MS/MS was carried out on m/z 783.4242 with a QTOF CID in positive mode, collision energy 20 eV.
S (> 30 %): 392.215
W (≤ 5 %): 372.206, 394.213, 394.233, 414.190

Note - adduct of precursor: [2M+H]+. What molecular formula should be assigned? C21H27F2N3O2.
